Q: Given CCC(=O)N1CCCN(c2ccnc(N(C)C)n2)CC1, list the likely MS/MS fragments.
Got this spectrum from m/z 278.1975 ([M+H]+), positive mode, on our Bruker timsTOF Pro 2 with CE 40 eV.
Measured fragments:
Mz = 84.0820, y = 8
Mz = 109.0642, y = 2
Mz = 114.0923, y = 5
Mz = 122.0725, y = 15
Mz = 138.1036, y = 5
Mz = 139.0989, y = 11
Mz = 140.1076, y = 6
Mz = 151.0990, y = 46
Mz = 152.1063, y = 10
Mz = 165.1144, y = 100
Mz = 177.1144, y = 6
Mz = 179.1303, y = 47
Mz = 194.1412, y = 5
Mz = 220.1569, y = 3
Mz = 222.1726, y = 69
Mz = 278.1987, y = 25
